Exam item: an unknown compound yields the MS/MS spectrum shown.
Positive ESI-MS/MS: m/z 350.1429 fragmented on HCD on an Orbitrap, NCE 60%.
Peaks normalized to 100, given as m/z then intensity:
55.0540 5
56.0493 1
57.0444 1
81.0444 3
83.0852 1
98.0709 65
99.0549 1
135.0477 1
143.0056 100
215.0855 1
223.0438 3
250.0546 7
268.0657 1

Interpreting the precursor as [M+H]+ gives M = 350.1429 - 1.0073, i.e. 349.1356 Da.
Mass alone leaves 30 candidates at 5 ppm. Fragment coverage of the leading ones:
C18H21ClFN3O -0.3 ppm, 100%
C11H23N7O2S2 +0.5 ppm, 100%
C13H18F3N5O3 -1.6 ppm, 100%
Both C18H21ClFN3O and C11H23N7O2S2 account for the product ions equally. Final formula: C18H21ClFN3O (-0.3 ppm, RDBE 9).
Annotated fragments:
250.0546 C12H10ClFN3+, loss of C6H12O
143.0056 C7H5ClF+, loss of C11H17N3O
98.0709 C4H8N3+, loss of C14H14ClFO
55.0540 C4H7+, loss of C14H15ClFN3O
Spectrum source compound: Cc1cc(NC(=O)Cc2ccc(F)c(Cl)c2)n(C2CCCCC2)n1, C18H21ClFN3O.
